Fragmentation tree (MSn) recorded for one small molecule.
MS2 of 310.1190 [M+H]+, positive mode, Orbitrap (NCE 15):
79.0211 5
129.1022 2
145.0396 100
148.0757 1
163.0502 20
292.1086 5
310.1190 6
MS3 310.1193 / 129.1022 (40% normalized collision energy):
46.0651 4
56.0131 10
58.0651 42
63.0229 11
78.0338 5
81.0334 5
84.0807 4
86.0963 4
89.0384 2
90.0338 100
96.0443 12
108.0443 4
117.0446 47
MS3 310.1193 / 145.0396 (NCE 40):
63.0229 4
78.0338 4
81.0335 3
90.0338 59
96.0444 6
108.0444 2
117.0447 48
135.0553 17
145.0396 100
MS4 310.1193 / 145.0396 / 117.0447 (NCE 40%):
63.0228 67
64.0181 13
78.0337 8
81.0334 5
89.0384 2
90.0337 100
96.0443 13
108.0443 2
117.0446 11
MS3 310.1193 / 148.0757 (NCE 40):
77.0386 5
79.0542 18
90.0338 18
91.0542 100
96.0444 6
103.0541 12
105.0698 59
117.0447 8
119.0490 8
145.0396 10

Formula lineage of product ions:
C17H16N3O3+, minus C9H11NO2 gives C8H5N2O+, minus CO gives C7H5N2+
C17H16N3O3+, minus C8H6N2O2 gives C9H10NO+
Formula: C17H15N3O3
Smiles: O=C(NCC(C(=O)O)c1ccccc1)c1cnn2ccccc12
